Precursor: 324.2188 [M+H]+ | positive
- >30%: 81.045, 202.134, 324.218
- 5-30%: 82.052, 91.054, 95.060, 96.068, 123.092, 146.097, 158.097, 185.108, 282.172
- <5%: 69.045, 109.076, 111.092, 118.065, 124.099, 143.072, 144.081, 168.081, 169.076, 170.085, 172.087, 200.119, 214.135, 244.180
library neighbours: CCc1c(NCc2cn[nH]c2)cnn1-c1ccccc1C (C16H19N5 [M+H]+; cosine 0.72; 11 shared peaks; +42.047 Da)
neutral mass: 323.2110
candidate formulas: C16H34FNS2 (-0.5 ppm), C19H25N5 (+1.6 ppm), C11H29N7O2S (+3.6 ppm), C12H30N5O3P (+9.0 ppm), C17H35Cl2N (-9.7 ppm); 17 CHNOPSFCl formulas within 10 ppm
formula: C19H25N5
fragments: 202.134 C12H16N3+, 82.052 C4H6N2+, 81.045 C4H5N2+
smiles: CCc1c(NCc2cncn2C(C)C)cnn1-c1ccccc1C
instrument: Bruker timsTOF Pro 2
collision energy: 20/40/60 eV combined
ccs: 183.4
